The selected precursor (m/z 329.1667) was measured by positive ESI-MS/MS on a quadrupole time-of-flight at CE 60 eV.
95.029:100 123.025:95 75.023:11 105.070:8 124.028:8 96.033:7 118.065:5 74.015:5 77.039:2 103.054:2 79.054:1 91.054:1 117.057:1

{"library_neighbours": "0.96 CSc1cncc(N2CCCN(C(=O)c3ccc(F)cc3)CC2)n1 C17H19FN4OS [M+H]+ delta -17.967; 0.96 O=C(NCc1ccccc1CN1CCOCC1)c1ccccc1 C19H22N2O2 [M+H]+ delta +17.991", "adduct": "[M+H]+", "formula": "C19H21FN2O2", "rdbe": "10", "groups": "amide; tertiary amine; benzene ring; morpholine; aryl fluoride", "smiles": "O=C(NCc1ccccc1CN1CCOCC1)c1ccc(F)cc1", "name": "4-fluoro-N-({2-[(morpholin-4-yl)methyl]phenyl}methyl)benzamide"}
